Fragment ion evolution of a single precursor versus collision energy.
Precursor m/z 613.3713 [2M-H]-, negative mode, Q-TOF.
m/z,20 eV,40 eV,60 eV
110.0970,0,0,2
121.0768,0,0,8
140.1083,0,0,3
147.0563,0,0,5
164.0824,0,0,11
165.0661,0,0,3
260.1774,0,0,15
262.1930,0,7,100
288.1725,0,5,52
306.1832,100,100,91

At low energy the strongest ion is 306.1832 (C16H24N3O3-), but at high energy 262.1930 (C15H24N3O-) outgrows it.
1. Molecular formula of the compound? C16H25N3O3
2. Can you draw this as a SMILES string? CC(C)CC(CNC(=O)C1CC1c1cncn1C)CC(=O)O
